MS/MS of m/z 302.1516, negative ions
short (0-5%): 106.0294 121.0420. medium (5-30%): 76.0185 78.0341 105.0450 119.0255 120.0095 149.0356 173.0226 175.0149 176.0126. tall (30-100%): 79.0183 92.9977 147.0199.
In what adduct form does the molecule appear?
[M-H]-
Which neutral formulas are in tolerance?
C8H23ClFN7O2 (+1.0 ppm), C13H22FN3O4 (-1.8 ppm), C16H21N3O3 (+1.9 ppm), C15H26ClNO3 (-4.1 ppm), C14H20F3N3O (+10.0 ppm); 20 CHNOPSFCl formulas within 10 ppm
Neutral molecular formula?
C16H21N3O3
Substructure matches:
amide; furan; pyrimidine; long alkyl chain
Identify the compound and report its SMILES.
C1(NC(=O)c2c(C)oc3nc[nH]c(=O)c23)CCCCCCC1
Instrument:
Bruker timsTOF Pro 2
Energy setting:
60 eV
Collision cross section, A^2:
174.6
